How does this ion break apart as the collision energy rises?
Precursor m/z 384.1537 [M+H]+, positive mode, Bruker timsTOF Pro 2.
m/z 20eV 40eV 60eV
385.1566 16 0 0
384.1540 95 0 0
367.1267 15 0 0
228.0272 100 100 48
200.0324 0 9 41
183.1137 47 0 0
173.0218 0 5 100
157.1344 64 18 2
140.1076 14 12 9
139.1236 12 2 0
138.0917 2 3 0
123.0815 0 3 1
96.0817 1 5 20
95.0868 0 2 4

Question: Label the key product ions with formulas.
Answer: 367.1267 C18H18F3N2O3+, 228.0272 C10H5F3NO2+, 200.0324 C9H5F3NO+, 157.1344 C8H17N2O+, 140.1076 C8H14NO+, 139.1236 C8H15N2+, 96.0817 C6H10N+
Question: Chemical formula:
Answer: C18H20F3N3O3
Question: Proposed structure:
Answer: NC(=O)CCC1CCCN(C(=O)c2cc3ccc(OC(F)(F)F)cc3[nH]2)C1
